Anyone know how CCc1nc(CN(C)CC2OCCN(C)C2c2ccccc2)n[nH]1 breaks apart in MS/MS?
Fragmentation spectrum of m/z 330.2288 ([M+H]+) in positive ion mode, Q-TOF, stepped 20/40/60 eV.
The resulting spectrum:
big peaks (> 30 %): m/z 110.072, 153.115, 330.229
mid-size peaks (5–30 %): m/z 190.124
small peaks (≤ 5 %): m/z 86.062, 99.069, 118.066, 146.097
Collision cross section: 183.2
